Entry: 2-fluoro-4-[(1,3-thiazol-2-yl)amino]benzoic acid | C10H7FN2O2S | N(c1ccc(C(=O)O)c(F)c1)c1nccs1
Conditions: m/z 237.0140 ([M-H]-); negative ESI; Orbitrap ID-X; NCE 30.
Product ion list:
peaks <- data.frame(productMz = c(237.0132, 193.0234, 179.0256, 173.0173, 135.0359),
  RelativeIntensity = c(0.28, 1.00, 0.47, 0.14, 0.92))
